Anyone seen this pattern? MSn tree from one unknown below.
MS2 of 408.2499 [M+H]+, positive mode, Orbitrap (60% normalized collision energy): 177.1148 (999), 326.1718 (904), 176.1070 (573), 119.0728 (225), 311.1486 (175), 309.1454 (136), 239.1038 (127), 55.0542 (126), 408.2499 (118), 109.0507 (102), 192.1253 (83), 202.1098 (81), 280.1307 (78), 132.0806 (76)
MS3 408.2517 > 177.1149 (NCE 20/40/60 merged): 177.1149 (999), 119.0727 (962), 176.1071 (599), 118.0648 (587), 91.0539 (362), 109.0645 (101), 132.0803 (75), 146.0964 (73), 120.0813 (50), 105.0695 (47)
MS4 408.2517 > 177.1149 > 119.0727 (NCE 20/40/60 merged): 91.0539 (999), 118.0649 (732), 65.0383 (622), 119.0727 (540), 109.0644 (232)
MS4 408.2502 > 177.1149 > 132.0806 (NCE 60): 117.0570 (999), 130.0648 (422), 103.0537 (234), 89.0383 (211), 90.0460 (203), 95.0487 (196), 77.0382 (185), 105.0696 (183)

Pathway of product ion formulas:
C22H30N7O+ -(C11H15N6)-> C11H15NO+ -(C3H6O)-> C8H9N+
C22H30N7O+ -(C11H15N6)-> C11H15NO+ -(C2H5O)-> C9H10N+
Q: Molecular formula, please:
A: C22H29N7O
Q: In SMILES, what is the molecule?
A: Cc1cc(N2CCOCC2)ccc1Nc1nc(NC2CCCCC2)c2[nH]cnc2n1
